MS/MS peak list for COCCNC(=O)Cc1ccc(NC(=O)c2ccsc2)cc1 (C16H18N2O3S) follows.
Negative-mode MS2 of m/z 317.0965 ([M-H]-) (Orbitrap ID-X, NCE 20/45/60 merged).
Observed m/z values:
317.0965 100
216.0484 4
132.0451 44
82.9956 71
56.9799 5
44.9977 5
41.9981 3
